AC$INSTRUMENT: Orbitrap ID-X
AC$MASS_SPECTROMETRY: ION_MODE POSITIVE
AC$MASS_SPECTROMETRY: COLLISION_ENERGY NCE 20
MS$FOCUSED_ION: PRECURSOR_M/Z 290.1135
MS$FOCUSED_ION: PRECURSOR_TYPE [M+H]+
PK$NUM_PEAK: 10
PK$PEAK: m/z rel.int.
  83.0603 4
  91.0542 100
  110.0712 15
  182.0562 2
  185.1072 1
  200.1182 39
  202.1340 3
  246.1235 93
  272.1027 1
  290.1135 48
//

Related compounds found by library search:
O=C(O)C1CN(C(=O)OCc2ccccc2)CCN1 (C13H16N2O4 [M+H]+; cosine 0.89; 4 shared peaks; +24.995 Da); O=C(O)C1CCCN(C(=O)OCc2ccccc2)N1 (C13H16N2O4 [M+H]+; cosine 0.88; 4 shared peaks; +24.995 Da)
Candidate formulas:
C14H15N3O4 (-0.1 ppm), C7H21ClN5O3P (-2.9 ppm), C8H16N7O3P (+3.5 ppm); 15 CHNOPSFCl formulas within 5 ppm
Identify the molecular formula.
C14H15N3O4
Identify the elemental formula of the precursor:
C14H16N3O4+
Which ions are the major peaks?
246.1235 C13H16N3O2+, 200.1182 C12H14N3+, 110.0712 C5H8N3+, 91.0542 C7H7+, 83.0603 C4H7N2+
Annotated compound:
Z-His-OH
Structure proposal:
O=C(NC(Cc1cnc[nH]1)C(=O)O)OCc1ccccc1
